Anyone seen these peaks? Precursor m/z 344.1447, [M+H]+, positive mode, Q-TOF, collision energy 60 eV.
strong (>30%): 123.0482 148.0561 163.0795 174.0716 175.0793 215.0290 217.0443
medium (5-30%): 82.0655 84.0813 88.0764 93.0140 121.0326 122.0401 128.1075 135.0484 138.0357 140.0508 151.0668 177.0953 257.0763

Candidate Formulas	C15H22FN3O3S (+2.4 ppm), C11H21N9S2 (+3.8 ppm), C9H23FN7O2PS (+5.4 ppm); 58 CHNOPSFCl formulas within 10 ppm
Formula	C15H22FN3O3S
Fragments	217.0443 C8H10FN2O2S+, 215.0290 C8H8FN2O2S+, 174.0716 C11H9FN+, 148.0561 C9H7FN+, 88.0764 C4H10NO+
Smiles	CNS(=O)(=O)c1ccc(N2CCC3OCCN(C)C3C2)c(F)c1
